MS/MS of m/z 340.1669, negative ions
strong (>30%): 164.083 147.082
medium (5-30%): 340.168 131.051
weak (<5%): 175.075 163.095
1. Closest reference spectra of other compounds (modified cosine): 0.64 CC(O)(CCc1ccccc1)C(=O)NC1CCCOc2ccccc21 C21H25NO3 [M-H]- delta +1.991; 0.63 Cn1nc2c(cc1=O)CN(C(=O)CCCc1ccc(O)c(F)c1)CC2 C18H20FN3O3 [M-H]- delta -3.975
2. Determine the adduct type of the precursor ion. [M-H]-
3. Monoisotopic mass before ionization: 341.1739
4. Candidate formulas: C19H23N3O3 (+0.7 ppm), C14H24ClN7O (+3.2 ppm), C13H25F2N3O5 (-6.0 ppm), C16H33Cl2NS (+9.1 ppm), C16H27N3O3S (-9.2 ppm); 43 CHNOPSFCl formulas within 10 ppm
5. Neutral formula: C19H23N3O3
6. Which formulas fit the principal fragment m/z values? 164.083 C8H10N3O-; 147.082 C10H11O-; 131.051 C9H7O-
7. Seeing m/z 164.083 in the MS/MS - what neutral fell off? C11H12O2
8. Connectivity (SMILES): c1ccccc1CCC(C)(O)C(=O)N1CCc2nn(C)c(=O)cc2C1
9. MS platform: Bruker timsTOF Pro 2
10. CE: 20 eV
11. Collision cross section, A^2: 183.7
